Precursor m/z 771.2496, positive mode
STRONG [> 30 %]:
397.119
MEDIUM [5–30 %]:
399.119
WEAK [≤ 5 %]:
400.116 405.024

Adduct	[2M+Na]+
Formula	C19H22N2O4S
Fragments	397.119 C19H22N2NaO4S+
Instrument	Bruker timsTOF Pro 2
Collision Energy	20/40/60 eV combined
Ccs	268.5
